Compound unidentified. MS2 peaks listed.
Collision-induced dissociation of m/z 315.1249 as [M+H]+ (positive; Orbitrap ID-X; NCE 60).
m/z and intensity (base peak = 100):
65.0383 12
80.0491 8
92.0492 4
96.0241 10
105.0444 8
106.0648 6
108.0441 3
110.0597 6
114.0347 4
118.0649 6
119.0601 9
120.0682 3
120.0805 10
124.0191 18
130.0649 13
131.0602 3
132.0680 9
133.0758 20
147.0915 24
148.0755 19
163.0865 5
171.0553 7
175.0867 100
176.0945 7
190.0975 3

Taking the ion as [M+H]+, the neutral mass is 315.1249 - 1.0073 = 314.1176 Da.
Of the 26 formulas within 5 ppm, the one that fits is C16H15FN4O2 (-0.9 ppm, RDBE 11).
Fragments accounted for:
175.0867 C10H11N2O+, loss of C6H5FN2O
147.0915 C9H11N2+, loss of C7H5FN2O2
133.0758 C8H9N2+, loss of C8H7FN2O2
132.0680 C8H8N2+, loss of C8H8FN2O2
130.0649 C9H8N+, loss of C7H8FN3O2
124.0191 C6H3FNO+, loss of C10H13N3O
119.0601 C7H7N2+, loss of C9H9FN2O2
105.0444 C6H5N2+, loss of C10H11FN2O2
96.0241 C5H3FN+, loss of C11H13N3O2
Fragmentation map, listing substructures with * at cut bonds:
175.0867 *Cc1cncc(N2CCCC2=O)c1
124.0191 *C(=O)c1cncc(F)c1
105.0444 *NCc1cncc(*)c1
96.0241 *c1cncc(F)c1
Assigned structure O=C(NCc1cncc(N2CCCC2=O)c1)c1cncc(F)c1; molecular formula C16H15FN4O2.
